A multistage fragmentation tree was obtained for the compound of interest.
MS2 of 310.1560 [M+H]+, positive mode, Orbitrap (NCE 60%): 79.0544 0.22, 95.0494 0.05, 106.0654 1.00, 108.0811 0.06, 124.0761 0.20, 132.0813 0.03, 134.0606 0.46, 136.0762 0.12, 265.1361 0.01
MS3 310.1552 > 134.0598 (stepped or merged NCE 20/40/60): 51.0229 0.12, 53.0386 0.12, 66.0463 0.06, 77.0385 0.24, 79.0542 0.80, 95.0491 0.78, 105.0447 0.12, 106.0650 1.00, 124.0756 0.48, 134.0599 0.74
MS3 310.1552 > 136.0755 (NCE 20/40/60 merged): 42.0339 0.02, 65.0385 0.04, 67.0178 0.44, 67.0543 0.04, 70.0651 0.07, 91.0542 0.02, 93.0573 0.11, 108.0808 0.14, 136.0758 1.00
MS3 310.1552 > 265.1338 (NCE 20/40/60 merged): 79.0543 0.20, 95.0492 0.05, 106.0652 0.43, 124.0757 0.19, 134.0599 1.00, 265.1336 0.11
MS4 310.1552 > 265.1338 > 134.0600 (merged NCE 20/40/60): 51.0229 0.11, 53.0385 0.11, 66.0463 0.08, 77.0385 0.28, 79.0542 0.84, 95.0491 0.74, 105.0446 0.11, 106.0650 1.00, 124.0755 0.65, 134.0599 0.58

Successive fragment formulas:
C18H20N3O2+ -(C10H12N2O)-> C8H8NO+
C18H20N3O2+ -(C10H10N2O)-> C8H10NO+
C18H20N3O2+ -(CH3NO)-> C17H17N2O+ -(C9H9N)-> C8H8NO+
Assigned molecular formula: C18H19N3O2
Enter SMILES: Cc1ccc(C(=O)N2Cc3ccccc3CC2C(N)=O)c(C)n1
